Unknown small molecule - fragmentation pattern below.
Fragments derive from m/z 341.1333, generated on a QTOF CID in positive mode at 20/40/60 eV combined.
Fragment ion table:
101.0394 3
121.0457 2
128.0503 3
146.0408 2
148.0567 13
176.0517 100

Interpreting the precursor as [M+H]+ gives M = 341.1333 - 1.0073, i.e. 340.1260 Da.
formula_candidates=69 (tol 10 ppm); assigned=C16H21FN2O3S; error=+1.0 ppm; rdbe=7
Fragment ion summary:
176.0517 C10H7FNO+, loss of C6H15NO2S
148.0567 C9H7FN+, loss of C7H15NO3S
What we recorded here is N-[1-(ethanesulfonyl)propan-2-yl]-5-fluoro-N,1-dimethyl-1H-indole-3-carboxamide, with formula C16H21FN2O3S and SMILES CCS(=O)(=O)CC(C)N(C)C(=O)c1cn(C)c2ccc(F)cc12.
